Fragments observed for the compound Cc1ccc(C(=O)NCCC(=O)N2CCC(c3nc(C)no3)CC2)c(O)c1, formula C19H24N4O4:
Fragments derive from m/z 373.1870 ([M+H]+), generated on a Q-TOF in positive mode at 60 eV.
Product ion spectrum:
77.0393 10
79.0550 5
83.0247 3
84.0815 6
107.0497 17
112.0764 6
135.0448 100
151.0874 5
168.1138 21
194.0929 6
222.1241 8
Ion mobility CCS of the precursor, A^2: 196.0
